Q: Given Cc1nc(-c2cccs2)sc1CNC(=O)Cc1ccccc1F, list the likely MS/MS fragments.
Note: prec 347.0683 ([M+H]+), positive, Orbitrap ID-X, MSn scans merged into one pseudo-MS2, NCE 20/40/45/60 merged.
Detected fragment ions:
s, above 30% of base peak:
126.9670, 194.0093 [C9H8NS2+], 347.0683 [C17H16FN2OS2+]
m, 5-30%:
44.9794, 85.0105 [C4H5S+], 109.0447 [C7H6F+], 182.0093 [C8H8NS2+]
w, below 5%:
110.0058 [C5H4NS+]
